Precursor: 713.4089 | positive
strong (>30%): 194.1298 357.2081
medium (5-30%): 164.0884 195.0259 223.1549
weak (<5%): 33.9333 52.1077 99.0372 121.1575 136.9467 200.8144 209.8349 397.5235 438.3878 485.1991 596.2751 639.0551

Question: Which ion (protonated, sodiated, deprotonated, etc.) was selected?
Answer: [2M+H]+
Question: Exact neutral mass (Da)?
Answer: 356.2012
Question: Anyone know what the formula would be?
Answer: C20H25FN4O
Question: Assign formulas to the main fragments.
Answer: 357.2081 C20H26FN4O+; 223.1549 C11H19N4O+
Question: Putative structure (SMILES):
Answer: CN1C(=O)CCC(CNC2CCc3c(F)cccc32)C1c1cnn(C)c1
Question: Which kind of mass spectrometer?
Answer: Bruker timsTOF Pro 2
Question: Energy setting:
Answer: 20 eV
Question: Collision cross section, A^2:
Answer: 266.4
